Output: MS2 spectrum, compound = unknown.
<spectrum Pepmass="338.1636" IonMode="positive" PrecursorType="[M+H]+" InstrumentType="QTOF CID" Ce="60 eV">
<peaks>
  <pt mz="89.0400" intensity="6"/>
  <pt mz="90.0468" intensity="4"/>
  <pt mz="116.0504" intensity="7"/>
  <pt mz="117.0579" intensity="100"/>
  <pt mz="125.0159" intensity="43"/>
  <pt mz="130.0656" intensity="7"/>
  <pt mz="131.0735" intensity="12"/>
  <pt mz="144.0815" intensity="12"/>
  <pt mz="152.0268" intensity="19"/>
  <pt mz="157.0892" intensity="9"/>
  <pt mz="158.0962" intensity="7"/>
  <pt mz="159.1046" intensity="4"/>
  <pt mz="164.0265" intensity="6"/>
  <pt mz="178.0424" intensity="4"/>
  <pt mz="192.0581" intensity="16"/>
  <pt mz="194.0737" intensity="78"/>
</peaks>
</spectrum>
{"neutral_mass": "337.1557", "precursor_ion": "C17H25ClN3O2+", "formula": "C17H24ClN3O2", "groups": "amide; methoxy; tertiary amine; aniline nitrogen; benzene ring; pyrrolidine; aryl chloride", "name": "(2S,4S)-1-{[2-chloro-6-(pyrrolidin-1-yl)phenyl]methyl}-4-methoxypyrrolidine-2-carboxamide", "smiles": "COC1CC(C(N)=O)N(Cc2c(Cl)cccc2N2CCCC2)C1"}
